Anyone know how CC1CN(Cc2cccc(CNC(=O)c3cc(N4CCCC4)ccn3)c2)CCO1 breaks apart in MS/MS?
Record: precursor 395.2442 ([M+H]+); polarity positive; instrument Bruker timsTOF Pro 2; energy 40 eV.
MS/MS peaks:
strong (>30%): 294.1605 105.0701 148.0997
medium (5-30%): 147.0919 277.1352 395.2448 276.1490 204.1387
weak (<5%): 79.0542 103.0541
CCS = 195.2
